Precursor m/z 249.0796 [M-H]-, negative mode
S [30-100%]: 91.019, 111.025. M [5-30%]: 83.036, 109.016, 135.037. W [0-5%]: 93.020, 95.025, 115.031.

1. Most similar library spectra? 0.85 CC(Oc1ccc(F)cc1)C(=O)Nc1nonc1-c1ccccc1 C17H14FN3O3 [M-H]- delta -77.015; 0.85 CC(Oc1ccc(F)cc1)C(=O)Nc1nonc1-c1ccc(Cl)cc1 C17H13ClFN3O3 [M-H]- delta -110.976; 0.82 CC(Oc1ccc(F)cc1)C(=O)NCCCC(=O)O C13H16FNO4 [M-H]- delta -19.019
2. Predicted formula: C11H11FN4O2
3. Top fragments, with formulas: 111.025 C6H4FO-, 91.019 C6H3O-, 83.036 C2H3N4-
4. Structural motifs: amide; benzene ring; aryl fluoride
5. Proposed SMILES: CC(Oc1cccc(F)c1)C(=O)Nc1nnc[nH]1
6. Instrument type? Bruker timsTOF Pro 2
7. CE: 60 eV
8. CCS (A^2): 154.8
